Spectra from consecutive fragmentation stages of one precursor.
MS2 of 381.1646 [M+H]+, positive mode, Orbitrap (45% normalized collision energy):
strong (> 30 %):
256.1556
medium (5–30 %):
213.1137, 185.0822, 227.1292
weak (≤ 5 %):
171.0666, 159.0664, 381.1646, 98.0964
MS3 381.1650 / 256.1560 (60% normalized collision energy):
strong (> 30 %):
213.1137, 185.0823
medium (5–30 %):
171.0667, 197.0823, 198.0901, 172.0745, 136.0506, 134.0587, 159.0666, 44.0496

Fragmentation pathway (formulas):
C17H20F3N6O+, minus C3H2F3NO gives C14H18N5+
1. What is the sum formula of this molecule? C17H19F3N6O
2. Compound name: Upadacitinib
3. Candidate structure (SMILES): CCC1CN(C(=O)NCC(F)(F)F)CC1c1cnc2cnc3[nH]ccc3n12
